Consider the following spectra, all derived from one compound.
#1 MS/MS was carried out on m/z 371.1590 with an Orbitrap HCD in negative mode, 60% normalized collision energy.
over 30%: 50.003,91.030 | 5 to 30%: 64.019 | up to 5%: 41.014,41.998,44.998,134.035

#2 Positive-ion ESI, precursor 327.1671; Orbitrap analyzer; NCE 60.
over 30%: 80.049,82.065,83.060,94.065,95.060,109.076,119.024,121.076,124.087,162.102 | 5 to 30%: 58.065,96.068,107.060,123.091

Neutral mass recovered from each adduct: 326.1608 from 371.1590 as [M+HCOO]-, 326.1598 from 327.1671 as [M+H]+.
Question: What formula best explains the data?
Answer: C15H18N8O
Question: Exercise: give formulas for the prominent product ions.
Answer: from the [M+H]+ precursor, 162.102 C9H12N3+, 124.087 C6H10N3+, 109.076 C6H9N2+, 95.060 C5H7N2+, 83.060 C4H7N2+
Question: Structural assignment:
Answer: CN1CC(NC(=O)c2ccn3nnnc3c2)C(c2cncn2C)C1
